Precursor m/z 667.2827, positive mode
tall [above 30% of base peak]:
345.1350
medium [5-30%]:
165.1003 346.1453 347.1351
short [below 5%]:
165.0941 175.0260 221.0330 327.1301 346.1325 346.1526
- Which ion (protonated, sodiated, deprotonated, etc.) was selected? [2M+Na]+
- Chemical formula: C15H22N4O2S
- Annotated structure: CNC(=O)C1CCCCN1C(=O)CSc1nc(C)cc(C)n1
- Which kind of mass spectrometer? Bruker timsTOF Pro 2
- CE: 60 eV
- CCS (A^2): 245.8
